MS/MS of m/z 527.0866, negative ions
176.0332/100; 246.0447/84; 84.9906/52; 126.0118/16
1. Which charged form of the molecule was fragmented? [M+Cl]-
2. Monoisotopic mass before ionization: 492.1176
3. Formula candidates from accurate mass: C14H25FN4O12S (-0.4 ppm), C23H20ClF3N4O3 (-0.8 ppm), C32H14F2N4 (-3.0 ppm), C16H25ClF3N4O6P (+4.0 ppm), C24H29O5PS2 (-4.5 ppm); 252 CHNOPSFCl formulas within 5 ppm
4. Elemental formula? C23H20ClF3N4O3
5. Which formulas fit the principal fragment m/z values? 176.0332 C7H5F3NO-; 84.9906 CF3O-
6. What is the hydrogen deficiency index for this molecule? 14
7. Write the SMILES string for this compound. O=C(Nc1ccc(OC(F)(F)F)cc1)C1CCCN(c2ccc(=O)n(-c3cccc(Cl)c3)n2)C1
8. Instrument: Orbitrap ID-X
9. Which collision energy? 60% (normalized)
